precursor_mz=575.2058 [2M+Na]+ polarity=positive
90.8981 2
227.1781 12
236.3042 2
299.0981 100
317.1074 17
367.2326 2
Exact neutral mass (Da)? 276.1086
Which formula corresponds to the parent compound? C12H15F3N2O2
Which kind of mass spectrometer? Bruker timsTOF Pro 2
CE: 20/40/60 eV combined
Collision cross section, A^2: 238.5
